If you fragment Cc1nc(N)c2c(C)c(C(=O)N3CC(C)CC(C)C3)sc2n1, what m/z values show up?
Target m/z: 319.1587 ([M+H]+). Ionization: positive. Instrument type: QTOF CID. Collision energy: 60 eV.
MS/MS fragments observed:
peak 206.039 9 C9H8N3OS+, peak 178.045 25 C8H8N3S+, peak 165.013 15, peak 163.034 11 C8H7N2S+, peak 161.017 3 C8H5N2S+, peak 137.018 100, peak 136.022 4, peak 122.006 4, peak 119.991 3, peak 110.007 19, peak 93.045 4, peak 82.995 3
Collision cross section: 180.6
